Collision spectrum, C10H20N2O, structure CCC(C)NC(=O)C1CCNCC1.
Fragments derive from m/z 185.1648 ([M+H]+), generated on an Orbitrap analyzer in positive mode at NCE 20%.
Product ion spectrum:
strong (>30%): 112.0754 [C6H10NO+] 185.1648 [C10H21N2O+]
medium (5-30%): 74.0961 [C4H12N+] 84.0805 [C5H10N+]
weak (<5%): 111.0914 [C6H11N2+]
